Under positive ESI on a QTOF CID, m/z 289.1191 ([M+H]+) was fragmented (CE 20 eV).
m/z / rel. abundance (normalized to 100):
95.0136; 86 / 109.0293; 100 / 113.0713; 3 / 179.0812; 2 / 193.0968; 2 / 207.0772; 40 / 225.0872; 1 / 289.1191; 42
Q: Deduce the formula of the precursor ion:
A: C15H17N2O4+
Q: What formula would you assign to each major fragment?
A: 207.0772 C10H11N2O3+, 109.0293 C6H5O2+, 95.0136 C5H3O2+
Q: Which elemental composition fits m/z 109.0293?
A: C6H5O2+
Q: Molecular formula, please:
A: C15H16N2O4
Q: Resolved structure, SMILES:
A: c1(C(=O)N2CCN(C(=O)c3ccoc3)CC2)ccc(C)o1
